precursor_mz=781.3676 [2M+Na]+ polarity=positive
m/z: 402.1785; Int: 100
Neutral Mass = 379.1896
Formula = C22H25N3O3
Precursor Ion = C44H50N6NaO6+
Instrument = Bruker timsTOF Pro 2
Collision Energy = 40 eV
Ccs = 271.6
